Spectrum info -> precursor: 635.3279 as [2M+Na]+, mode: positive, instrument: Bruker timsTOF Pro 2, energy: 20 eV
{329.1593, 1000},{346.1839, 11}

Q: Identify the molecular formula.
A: C15H22N4O3
Q: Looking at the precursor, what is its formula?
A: C30H44N8NaO6+
